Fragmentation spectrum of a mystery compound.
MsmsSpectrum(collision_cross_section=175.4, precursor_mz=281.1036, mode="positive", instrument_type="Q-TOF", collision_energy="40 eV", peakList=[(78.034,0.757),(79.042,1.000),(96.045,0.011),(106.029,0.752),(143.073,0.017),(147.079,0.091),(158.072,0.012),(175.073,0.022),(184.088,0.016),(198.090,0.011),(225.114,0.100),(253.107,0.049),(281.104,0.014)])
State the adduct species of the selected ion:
[M+H]+
Mass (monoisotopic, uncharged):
280.0960
Assign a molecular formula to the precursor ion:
C15H13N4O2+
Fragment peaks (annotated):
253.107 C14H13N4O+, 106.029 C6H4NO+, 79.042 C5H5N+, 78.034 C5H4N+
Identify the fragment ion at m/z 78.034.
C5H4N+
Neutral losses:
CO (carbon monoxide) to 253.107
Which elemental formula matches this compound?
C15H12N4O2
Note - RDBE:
12
What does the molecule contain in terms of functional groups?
ester; benzene ring; pyridine
Translate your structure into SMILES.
Cn1cnc(-c2cccc(OC(=O)c3ccncc3)c2)n1
Assigned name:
3-(1-methyl-1H-1,2,4-triazol-3-yl)phenyl pyridine-4-carboxylate
